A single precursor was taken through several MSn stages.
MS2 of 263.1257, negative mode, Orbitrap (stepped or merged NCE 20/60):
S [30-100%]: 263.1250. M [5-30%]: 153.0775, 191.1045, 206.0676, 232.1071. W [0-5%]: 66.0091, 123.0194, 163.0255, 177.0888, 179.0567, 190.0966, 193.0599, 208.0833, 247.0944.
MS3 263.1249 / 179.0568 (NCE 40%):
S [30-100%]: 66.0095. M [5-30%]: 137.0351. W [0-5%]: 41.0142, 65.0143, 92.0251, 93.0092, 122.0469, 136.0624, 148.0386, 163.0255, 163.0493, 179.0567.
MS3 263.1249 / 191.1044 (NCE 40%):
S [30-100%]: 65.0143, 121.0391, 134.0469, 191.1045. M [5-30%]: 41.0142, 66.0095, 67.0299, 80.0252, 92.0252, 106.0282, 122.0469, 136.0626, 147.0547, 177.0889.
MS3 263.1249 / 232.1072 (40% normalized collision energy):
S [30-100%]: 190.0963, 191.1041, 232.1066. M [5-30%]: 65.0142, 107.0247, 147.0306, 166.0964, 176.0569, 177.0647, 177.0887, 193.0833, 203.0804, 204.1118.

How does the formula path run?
C11H15N6O2-, minus C4H8N2 gives C7H7N4O2-
C11H15N6O2-, minus C3H4O2 gives C8H11N6-
C11H15N6O2-, minus CH3O gives C10H12N6O-
What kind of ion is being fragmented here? [M-H]-
What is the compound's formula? C11H16N6O2
Predicted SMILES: n1c(COC)cc(=O)n2[nH]c(N3CCNCC3)nc12
